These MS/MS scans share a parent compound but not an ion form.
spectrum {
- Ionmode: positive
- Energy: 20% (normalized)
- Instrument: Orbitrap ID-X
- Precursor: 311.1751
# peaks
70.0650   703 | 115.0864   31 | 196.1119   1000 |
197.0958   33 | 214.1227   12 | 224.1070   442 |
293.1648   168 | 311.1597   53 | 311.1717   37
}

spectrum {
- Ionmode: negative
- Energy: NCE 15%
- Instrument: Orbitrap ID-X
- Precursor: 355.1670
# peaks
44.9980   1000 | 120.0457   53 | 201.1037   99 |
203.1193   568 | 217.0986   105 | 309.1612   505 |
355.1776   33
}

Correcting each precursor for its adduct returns 310.1678 from 311.1751 as [M+H]+; 310.1688 from 355.1670 as [M+HCOO]-.
{"formula": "C19H22N2O2", "fragments": "from the [M+HCOO]- precursor, 309.1612 C19H21N2O2-, 217.0986 C12H13N2O2-, 203.1193 C12H15N2O-, 201.1037 C12H13N2O-", "smiles": "O=C(NC(c1ccccc1)C(O)c1ccccc1)C1CCCN1"}
